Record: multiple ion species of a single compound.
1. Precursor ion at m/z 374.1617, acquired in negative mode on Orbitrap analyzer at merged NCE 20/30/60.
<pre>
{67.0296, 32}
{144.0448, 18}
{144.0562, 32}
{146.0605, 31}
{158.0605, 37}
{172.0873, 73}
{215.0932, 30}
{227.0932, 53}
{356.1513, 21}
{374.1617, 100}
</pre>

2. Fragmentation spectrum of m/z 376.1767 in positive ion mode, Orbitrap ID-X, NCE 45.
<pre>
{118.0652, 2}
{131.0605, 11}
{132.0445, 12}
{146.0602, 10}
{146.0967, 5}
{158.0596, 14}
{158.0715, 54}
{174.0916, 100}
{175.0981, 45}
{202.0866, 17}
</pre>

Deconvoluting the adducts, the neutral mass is 375.1690 from 374.1617 as [M-H]-; 375.1694 from 376.1767 as [M+H]+.
1. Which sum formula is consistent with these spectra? C21H21N5O2
2. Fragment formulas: from the [M-H]- precursor, 227.0932 C12H11N4O-, 172.0873 C10H10N3-, 158.0605 C10H8NO-, 144.0562 C8H6N3-, 67.0296 C3H3N2-
3. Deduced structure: O=C(CCC1Cc2ccccc2NC1=O)NCc1ccc(-n2ccnc2)nc1
